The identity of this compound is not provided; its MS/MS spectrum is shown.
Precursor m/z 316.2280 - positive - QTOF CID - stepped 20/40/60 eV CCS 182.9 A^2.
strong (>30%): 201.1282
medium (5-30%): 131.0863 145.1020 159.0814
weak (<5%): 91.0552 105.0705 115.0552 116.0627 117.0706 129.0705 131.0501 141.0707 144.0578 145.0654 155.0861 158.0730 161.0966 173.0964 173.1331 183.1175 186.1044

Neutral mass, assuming [M+H]+: 316.2280 - 1.0073 = 315.2207 Da.
Searched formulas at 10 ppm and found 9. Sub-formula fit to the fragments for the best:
C13H29N7S +0.7 ppm, 1%
C20H29NO2 +2.8 ppm, 93%
C10H27F2N7O2 +4.1 ppm, 66%
C15H30ClN5 +5.6 ppm, 11%
C13H26FN7O +7.7 ppm, 68%
Fragments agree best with C20H29NO2, which has 7 rings plus double bonds and a +2.8 ppm error.
Top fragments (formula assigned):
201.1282 C14H17O+, loss of C6H13NO
173.1331 C13H17+, loss of C7H13NO2
173.0964 C12H13O+, loss of C8H17NO
159.0814 C11H11O+, loss of C9H19NO
145.1020 C11H13+, loss of C9H17NO2
131.0863 C10H11+, loss of C10H19NO2
91.0552 C7H7+, loss of C13H23NO2; benzyl/tropylium
Identified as OC1CCC(NC2CCCOc3cc4c(cc32)CCCC4)CC1 (molecular formula C20H29NO2).
